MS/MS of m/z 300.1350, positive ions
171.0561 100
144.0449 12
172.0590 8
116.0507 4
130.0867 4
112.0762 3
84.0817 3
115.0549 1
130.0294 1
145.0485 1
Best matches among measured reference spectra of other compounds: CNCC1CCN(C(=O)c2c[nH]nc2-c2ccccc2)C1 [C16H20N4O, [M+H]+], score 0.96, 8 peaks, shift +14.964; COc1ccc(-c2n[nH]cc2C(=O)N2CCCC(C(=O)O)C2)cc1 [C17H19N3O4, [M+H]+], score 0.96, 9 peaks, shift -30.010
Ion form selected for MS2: [M+H]+
Predicted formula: C16H17N3O3
Formula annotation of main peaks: 171.0561 C10H7N2O+, 130.0867 C6H12NO2+, 112.0762 C6H10NO+
If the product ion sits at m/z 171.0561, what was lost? C6H11NO2
Count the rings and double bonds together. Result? 10
Assigned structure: O=C(O)C1CCCN(C(=O)c2c[nH]nc2-c2ccccc2)C1
Instrument: Bruker timsTOF Pro 2
Which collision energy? 40 eV
Collision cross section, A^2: 166.8
